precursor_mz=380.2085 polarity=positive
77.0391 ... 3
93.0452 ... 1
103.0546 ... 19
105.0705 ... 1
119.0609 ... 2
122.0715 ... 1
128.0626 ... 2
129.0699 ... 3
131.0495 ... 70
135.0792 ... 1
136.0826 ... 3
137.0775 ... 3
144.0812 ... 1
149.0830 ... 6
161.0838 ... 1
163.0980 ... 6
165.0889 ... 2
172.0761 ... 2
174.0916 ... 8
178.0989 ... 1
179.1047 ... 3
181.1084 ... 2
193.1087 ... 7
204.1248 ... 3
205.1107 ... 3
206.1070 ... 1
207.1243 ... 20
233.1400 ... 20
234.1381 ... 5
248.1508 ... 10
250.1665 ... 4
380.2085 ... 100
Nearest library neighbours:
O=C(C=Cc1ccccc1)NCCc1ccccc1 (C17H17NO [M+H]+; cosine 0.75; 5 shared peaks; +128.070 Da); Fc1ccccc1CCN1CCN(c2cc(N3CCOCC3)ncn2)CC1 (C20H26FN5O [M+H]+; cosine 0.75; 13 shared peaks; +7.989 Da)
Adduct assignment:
[M+H]+
neutral_monoisotopic_mass:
379.2008
Neutral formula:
C21H25N5O2
Which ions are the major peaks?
248.1508 C12H18N5O+; 233.1400 C12H17N4O+; 207.1243 C10H15N4O+; 193.1087 C9H13N4O+; 174.0916 C11H12NO+; 149.0830 C7H9N4+; 131.0495 C9H7O+; 103.0546 C8H7+
Top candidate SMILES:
O=C(C1Cc2ccccc21)N1CCN(c2cc(N3CCOCC3)ncn2)CC1
Instrument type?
Bruker timsTOF Pro 2
Which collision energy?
stepped 20/40/60 eV
CCS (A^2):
194.0
